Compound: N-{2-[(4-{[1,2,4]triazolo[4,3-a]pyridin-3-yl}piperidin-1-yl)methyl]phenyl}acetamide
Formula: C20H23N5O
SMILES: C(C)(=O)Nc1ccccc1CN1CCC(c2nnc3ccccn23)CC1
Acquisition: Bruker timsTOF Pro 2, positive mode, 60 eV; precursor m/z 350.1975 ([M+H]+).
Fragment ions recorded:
strong (>30%): 106.066
medium (5-30%): 203.130 120.056 130.066 186.103 82.066 93.045 109.077 95.061 79.055
CCS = 184.1
